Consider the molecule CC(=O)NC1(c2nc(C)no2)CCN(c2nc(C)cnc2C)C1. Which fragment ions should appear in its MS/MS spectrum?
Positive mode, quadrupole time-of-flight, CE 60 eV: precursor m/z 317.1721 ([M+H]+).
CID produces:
**s (30-100%)** 107.061 [C6H7N2+] 174.103 [C10H12N3+] 136.087 [C7H10N3+] 109.076 [C6H9N2+] 80.050 [C5H6N+] 148.087 [C8H10N3+] 83.024 [C3H3N2O+]
**m (5-30%)** 134.072 [C7H8N3+] 159.079 147.092 [C9H11N2+] 146.071 [C8H8N3+] 158.072
